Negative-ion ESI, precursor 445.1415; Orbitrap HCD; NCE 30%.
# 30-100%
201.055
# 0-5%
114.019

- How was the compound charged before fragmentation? [M-H]-
- Monoisotopic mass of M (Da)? 446.1478
- Formula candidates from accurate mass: C25H22N2O6 (+2.2 ppm), C12H25Cl2F5N8 (-2.6 ppm), C23H19FN6O3 (-3.3 ppm); 137 CHNOPSFCl formulas within 5 ppm
- Identify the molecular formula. C25H22N2O6
- Give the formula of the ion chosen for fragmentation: C25H21N2O6-
- Key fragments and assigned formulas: 201.055 C12H9O3-
- Best-matching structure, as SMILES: O=C(COc1ccc2c3c(c(=O)oc2c1)CCC3)NC(Cc1c[nH]c2ccccc12)C(=O)O
